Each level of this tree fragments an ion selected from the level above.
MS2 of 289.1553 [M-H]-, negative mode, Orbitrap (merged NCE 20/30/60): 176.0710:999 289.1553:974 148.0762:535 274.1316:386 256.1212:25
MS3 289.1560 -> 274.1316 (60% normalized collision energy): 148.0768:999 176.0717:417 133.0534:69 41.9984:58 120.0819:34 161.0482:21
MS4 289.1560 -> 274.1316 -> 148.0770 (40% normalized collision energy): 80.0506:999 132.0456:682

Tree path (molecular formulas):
C16H21N2O3- -(CH3)-> C15H18N2O3- -(C6H8NO2)-> C9H10NO-
Question: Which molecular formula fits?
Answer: C16H22N2O3
Question: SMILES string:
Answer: COc1cc(C)c(NC(=O)C2CCCC(=O)N2)c(C)c1C
